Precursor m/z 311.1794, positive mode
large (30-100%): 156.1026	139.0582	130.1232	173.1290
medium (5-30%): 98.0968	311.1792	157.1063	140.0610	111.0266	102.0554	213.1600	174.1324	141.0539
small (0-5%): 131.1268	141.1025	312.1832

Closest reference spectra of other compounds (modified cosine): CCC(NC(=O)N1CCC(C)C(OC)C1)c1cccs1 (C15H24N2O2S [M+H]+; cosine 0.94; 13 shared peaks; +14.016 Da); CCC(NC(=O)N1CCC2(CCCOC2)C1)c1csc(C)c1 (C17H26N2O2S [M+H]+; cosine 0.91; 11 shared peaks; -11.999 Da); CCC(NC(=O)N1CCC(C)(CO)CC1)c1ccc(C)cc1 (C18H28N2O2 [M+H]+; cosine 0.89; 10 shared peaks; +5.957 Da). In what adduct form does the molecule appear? [M+H]+. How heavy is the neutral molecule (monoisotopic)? 310.1715. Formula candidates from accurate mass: C16H26N2O2S (+2.0 ppm), C18H27ClO2 (+7.0 ppm), C18H24F2O2 (-7.5 ppm); 26 CHNOPSFCl formulas within 10 ppm. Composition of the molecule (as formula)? C16H26N2O2S. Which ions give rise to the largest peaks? 173.1290 C8H17N2O2+; 156.1026 C8H14NO2+; 139.0582 C8H11S+; 130.1232 C7H16NO+; 98.0968 C6H12N+. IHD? 5. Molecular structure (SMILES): CCC(NC(=O)N1CCCC(OC)CC1)c1csc(C)c1. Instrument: Bruker timsTOF Pro 2. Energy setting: 20 eV. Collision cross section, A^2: 172.7.
